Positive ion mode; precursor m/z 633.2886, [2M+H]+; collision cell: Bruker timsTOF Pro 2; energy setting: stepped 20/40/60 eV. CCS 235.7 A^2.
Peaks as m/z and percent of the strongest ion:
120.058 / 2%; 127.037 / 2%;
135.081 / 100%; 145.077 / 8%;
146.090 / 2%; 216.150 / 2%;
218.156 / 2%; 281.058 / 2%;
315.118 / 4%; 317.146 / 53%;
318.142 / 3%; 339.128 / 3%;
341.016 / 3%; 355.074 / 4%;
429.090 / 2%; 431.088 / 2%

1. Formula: C15H19F3N2O2
2. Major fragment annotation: 145.077 C6H10FN2O+, 135.081 C9H11O+
3. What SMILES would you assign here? COc1cc(CNC2CCN(CC(F)(F)F)C2=O)ccc1C
4. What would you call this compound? 3-{[(3-methoxy-4-methylphenyl)methyl]amino}-1-(2,2,2-trifluoroethyl)pyrrolidin-2-one
